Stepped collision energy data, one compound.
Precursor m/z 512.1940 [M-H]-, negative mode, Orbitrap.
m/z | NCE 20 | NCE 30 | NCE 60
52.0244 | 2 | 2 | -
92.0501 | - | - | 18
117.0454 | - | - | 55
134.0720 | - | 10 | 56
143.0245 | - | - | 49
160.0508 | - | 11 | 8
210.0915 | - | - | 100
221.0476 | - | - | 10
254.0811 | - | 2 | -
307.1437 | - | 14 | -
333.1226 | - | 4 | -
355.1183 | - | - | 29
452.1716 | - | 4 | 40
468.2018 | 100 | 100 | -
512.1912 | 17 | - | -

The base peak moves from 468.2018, C27H26N5O3-, at the lowest energy to 210.0915, C14H12NO-, at the highest.
fragments: 468.2018 C27H26N5O3-; 452.1716 C26H22N5O3-; 355.1183 C21H15N4O2-; 307.1437 C19H19N2O2-; 210.0915 C14H12NO-; 160.0508 C8H6N3O-; 143.0245 C8H3N2O-; 134.0720 C7H8N3-
formula: C28H27N5O5
smiles: C=Cc1cc(C(=O)Nc2ccc(C(=N)N)cc2)c(-c2ccc(C(=O)NCC3CC3)nc2C(=O)O)cc1OC
name: Avoralstat
